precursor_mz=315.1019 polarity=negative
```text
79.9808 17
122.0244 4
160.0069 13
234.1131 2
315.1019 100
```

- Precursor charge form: [M-H]-
- Which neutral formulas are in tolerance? C13H20N2O5S (-0.4 ppm), C12H22ClFO6 (+0.9 ppm), C13H17F5O3 (-1.9 ppm), C12H18FN4O3P (-2.8 ppm); 28 CHNOPSFCl formulas within 5 ppm
- Identify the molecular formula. C13H20N2O5S
- Formula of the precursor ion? C13H19N2O5S-
- Translate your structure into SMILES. CCC1(NC(=O)c2cc(S(N)(=O)=O)c(C)o2)CCOCC1
- What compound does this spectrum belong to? N-(4-ethyloxan-4-yl)-5-methyl-4-sulfamoylfuran-2-carboxamide
- Instrument: Orbitrap ID-X
- CE: NCE 20%
